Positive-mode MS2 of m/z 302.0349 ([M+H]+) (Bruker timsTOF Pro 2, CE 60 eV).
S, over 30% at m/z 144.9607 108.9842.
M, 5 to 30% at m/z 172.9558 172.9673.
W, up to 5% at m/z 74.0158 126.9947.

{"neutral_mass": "301.0272", "precursor_ion": "C13H14Cl2NO3+", "fragments": "172.9558 C7H3Cl2O+, 144.9607 C6H3Cl2+, 108.9842 C6H2Cl+, 74.0158 C6H2+", "formula": "C13H13Cl2NO3", "rdbe": "7", "groups": "carboxylic acid; amide; benzene ring; aryl chloride", "smiles": "O=C(NC1(C(=O)O)CCCC1)c1cccc(Cl)c1Cl"}
